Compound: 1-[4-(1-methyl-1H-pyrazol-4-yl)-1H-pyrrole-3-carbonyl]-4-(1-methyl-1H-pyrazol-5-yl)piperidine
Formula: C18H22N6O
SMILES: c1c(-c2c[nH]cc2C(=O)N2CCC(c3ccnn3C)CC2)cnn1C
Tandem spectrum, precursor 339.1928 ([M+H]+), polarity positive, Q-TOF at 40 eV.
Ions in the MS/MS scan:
84.0814 2 C5H10N+
95.0608 4 C5H7N2+
119.0606 4 C7H7N2+
121.0762 2 C7H9N2+
133.0399 16 C7H5N2O+
146.0718 6 C8H8N3+
149.1078 4 C9H13N2+
159.0431 19
164.0824 3 C8H10N3O+
166.1342 7 C9H16N3+
174.0665 100 C9H8N3O+
192.1135 4 C10H14N3O+
CCS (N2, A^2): 186.7
